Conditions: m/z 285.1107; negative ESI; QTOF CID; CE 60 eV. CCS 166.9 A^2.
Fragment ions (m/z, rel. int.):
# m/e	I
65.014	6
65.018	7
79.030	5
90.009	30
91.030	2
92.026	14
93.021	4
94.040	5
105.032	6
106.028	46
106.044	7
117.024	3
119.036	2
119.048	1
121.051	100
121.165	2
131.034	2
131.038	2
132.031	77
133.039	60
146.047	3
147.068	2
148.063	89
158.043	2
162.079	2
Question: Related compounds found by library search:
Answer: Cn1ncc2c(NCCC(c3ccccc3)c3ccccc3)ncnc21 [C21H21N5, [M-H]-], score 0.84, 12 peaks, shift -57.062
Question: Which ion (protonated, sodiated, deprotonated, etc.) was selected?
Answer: [M-H]-
Question: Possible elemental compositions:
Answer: C13H14N6O2 (+0.5 ppm), C9H19FN2O7 (+1.2 ppm), C14H23O2PS (+8.2 ppm); 35 CHNOPSFCl formulas within 10 ppm
Question: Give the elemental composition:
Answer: C13H14N6O2
Question: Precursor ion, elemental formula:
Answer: C13H13N6O2-
Question: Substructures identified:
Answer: amide; furan; pyrazole; pyrimidine
Question: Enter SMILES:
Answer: Cn1ncc2c(NCCNC(=O)c3ccco3)ncnc21
